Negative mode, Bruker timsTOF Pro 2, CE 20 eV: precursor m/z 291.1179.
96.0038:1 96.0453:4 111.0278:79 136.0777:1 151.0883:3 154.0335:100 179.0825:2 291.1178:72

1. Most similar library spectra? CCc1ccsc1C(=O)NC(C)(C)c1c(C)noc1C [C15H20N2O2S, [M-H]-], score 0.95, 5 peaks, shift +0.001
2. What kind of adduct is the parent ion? [M-H]-
3. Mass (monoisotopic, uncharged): 292.1245
4. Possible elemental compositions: C23H16 (-0.1 ppm), C15H20N2O2S (+2.1 ppm), C8H20F3N4O2P (-8.3 ppm), C15H17FN2O3 (+9.8 ppm); 29 CHNOPSFCl formulas within 10 ppm
5. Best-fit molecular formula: C15H20N2O2S
6. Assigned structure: CCC(NC(=O)c1cc(C)c(C)s1)c1c(C)noc1C
